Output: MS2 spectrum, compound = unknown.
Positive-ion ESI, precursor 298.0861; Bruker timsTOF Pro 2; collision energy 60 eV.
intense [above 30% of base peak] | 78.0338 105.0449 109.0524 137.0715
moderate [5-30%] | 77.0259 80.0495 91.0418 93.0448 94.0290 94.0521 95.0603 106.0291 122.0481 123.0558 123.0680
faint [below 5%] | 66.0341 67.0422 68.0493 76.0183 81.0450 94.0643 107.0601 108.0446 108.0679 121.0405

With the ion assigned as [M+H]+, the free molecule has mass 298.0861 - 1.0073 = 297.0788.
We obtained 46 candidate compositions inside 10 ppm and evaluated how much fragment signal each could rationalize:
C12H15N3O4S +1.7 ppm, 100%
C15H12ClN5 +2.4 ppm, 100%
C13H11N7S -2.8 ppm, 100%
Equal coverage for C12H15N3O4S and C15H12ClN5 in the MS/MS; the formula we report is C12H15N3O4S (+1.7 ppm, RDBE 7).
Main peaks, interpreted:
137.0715 C7H9N2O+, loss of C5H7NO3S
123.0558 C6H7N2O+, loss of C6H9NO3S
109.0524 C6H7NO+, loss of C6H9N2O3S
105.0449 C6H5N2+, loss of C6H11NO4S
93.0448 C5H5N2+, loss of C7H11NO4S
80.0495 C5H6N+, loss of C7H10N2O4S
78.0338 C5H4N+, loss of C7H12N2O4S
Which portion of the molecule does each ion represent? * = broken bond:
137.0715 *NCc1ccnc(OC)c1
123.0558 *NCc1ccnc(O*)c1
109.0524 *c1ccnc(OC)c1
105.0449 *NCc1ccnc(*)c1
These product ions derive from COc1cc(CNS(=O)(=O)c2c(C)noc2C)ccn1, molecular formula C12H15N3O4S.
